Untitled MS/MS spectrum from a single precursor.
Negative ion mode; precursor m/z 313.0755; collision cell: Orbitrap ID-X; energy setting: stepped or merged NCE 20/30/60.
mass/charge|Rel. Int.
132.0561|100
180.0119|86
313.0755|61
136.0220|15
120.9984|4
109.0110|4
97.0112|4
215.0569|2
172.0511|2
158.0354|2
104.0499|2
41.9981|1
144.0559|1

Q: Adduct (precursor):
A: [M-H]-
Q: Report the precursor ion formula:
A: C15H13N4O2S-
Q: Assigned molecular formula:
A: C15H14N4O2S
Q: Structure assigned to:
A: N-(1H-1,3-BENZODIAZOL-2-YL)-2-[(3-METHYLTHIOPHEN-2-YL)FORMAMIDO]ACETAMIDE
Q: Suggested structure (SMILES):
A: Cc1ccsc1C(=O)NCC(=O)Nc1nc2ccccc2[nH]1
